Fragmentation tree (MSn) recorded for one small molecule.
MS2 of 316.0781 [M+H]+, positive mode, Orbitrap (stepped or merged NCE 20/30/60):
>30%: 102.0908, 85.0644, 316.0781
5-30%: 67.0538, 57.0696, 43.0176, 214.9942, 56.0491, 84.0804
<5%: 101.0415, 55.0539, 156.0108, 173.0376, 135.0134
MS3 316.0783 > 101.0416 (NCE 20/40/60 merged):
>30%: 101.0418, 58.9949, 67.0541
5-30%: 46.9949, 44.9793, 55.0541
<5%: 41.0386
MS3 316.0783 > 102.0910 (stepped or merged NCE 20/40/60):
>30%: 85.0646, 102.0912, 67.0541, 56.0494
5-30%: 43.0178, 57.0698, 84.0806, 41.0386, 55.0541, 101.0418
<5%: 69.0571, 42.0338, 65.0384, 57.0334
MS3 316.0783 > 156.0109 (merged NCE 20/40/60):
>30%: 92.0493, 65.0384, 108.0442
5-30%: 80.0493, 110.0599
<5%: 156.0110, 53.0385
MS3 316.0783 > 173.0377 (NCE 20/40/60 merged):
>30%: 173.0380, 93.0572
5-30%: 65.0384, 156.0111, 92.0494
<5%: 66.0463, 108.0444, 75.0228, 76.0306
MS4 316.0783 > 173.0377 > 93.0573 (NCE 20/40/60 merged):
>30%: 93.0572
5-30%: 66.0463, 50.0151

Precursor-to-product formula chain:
C12H18N3O3S2+ -(C7H6N2O2S2)-> C5H12NO+
C12H18N3O3S2+ -(C6H12N2OS)-> C6H6NO2S+
C12H18N3O3S2+ -(C6H9NOS)-> C6H9N2O2S+ -(H2NO2S)-> C6H7N+
Formula	C12H17N3O3S2
Smiles	N(CC1CCCO1)C(=S)Nc1ccc(S(N)(=O)=O)cc1
Name	4-({[(tetrahydro-2-furanylmethyl)amino]carbothioyl}amino)benzenesulfonamide
